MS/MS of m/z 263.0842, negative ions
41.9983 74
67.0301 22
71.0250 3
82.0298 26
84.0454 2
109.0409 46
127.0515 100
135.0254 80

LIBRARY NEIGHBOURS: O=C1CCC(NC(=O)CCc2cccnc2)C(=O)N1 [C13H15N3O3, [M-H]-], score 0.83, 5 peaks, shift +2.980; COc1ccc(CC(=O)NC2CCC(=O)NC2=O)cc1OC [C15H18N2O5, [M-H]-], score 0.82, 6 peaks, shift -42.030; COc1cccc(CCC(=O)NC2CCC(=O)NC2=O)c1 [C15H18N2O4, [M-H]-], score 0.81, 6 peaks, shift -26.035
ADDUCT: [M-H]-
NEUTRAL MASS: 264.0910
FORMULA: C13H13FN2O3
FRAGMENTS: 135.0254 C8H4FO-; 127.0515 C5H7N2O2-; 109.0409 C5H5N2O-; 82.0298 C4H4NO-; 41.9983 CNO-
DIAGNOSTIC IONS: 41.9983 = cyanate
SMILES: O=C1CCC(NC(=O)Cc2ccc(F)cc2)C(=O)N1
INSTRUMENT: Orbitrap ID-X
COLLISION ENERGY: NCE 60%
